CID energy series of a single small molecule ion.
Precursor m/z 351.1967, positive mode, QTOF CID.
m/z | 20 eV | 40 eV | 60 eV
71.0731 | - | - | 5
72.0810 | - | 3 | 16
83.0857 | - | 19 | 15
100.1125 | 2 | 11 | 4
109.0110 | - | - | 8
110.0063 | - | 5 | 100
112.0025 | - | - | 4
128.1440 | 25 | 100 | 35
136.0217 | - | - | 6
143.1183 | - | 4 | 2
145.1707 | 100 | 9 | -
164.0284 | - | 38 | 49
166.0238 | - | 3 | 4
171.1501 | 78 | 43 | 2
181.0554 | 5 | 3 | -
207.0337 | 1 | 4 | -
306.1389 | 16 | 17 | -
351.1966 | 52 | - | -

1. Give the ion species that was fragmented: [M+H]+
2. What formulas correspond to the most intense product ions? 306.1389 C14H20N5OS+; 171.1501 C9H19N2O+; 164.0284 C7H6N3S+; 145.1707 C8H21N2+; 128.1440 C8H18N+; 100.1125 C6H14N+; 83.0857 C6H11+; 72.0810 C4H10N+
3. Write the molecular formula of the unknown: C16H26N6OS
4. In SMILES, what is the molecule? CC(C)CC(CN(C)C)NC(=O)NCc1nc(-c2cccs2)n[nH]1
5. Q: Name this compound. 3-[1-(dimethylamino)-4-methylpentan-2-yl]-1-{[3-(thiophen-2-yl)-1H-1,2,4-triazol-5-yl]methyl}urea
